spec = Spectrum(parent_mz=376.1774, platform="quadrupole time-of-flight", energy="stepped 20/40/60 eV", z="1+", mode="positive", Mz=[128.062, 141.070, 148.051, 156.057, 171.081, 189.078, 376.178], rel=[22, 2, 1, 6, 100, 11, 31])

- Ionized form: [M+H]+
- Formulas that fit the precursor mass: C14H26F4N3O2P (+0.7 ppm), C21H21N5O2 (+1.6 ppm), C17H30Cl2F3N (-1.6 ppm); 72 CHNOPSFCl formulas within 10 ppm
- Molecular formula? C21H21N5O2
- Which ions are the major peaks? 189.078 C9H9N4O+; 171.081 C12H11O+; 128.062 C10H8+
- Structure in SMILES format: c1c(OC)ccc2cc(CNC(=O)c3cn(C)nc3-c3cnn(C)c3)ccc12
